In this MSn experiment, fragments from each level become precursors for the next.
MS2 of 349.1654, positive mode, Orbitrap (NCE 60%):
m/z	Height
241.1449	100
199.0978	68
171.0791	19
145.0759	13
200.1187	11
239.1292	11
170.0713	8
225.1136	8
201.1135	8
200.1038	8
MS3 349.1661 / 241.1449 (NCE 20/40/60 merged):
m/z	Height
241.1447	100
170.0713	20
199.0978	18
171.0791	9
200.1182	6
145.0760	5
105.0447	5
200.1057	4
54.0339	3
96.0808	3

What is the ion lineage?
C20H21N4O2+, minus C6H4O2 gives C14H17N4+
1. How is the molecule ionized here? [M+H]+
2. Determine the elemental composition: C20H20N4O2
3. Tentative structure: Cc1cc(N(C)CC2COc3ccccc3O2)nc(-c2cccnc2)n1
